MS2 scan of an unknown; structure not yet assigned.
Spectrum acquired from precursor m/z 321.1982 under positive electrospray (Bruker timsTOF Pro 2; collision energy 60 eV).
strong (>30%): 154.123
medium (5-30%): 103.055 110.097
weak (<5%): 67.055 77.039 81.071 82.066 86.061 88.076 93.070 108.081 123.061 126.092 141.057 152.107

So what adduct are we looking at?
[M+H]+
For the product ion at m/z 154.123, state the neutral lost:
C9H10FNO
Anyone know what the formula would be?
C18H25FN2O2
Double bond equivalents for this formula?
7
Best-matching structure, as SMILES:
O=C(NCCc1ccc(F)cc1)C1(N2CCOCC2)CCCC1
Identify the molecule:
N-[2-(4-fluorophenyl)ethyl]-1-(morpholin-4-yl)cyclopentane-1-carboxamide
